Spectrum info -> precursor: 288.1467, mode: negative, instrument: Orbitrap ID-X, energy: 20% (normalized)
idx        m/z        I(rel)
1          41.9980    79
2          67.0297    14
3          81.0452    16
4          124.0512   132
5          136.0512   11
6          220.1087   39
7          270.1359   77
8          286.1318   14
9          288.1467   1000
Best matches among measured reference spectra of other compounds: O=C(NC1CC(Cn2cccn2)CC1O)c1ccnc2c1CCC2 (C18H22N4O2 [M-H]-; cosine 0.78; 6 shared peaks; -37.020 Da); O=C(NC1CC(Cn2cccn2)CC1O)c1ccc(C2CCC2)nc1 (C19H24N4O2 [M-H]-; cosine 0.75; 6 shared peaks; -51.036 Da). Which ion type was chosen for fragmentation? [M-H]-. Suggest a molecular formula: C14H19N5O2. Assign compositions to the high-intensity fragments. 270.1359 C14H16N5O-; 124.0512 C5H6N3O-; 41.9980 CNO-. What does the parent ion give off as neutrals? H2O (water) to 270.1359. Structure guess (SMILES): Cc1cc(=O)[nH]c(NC2CC(Cn3cccn3)CC2O)n1.
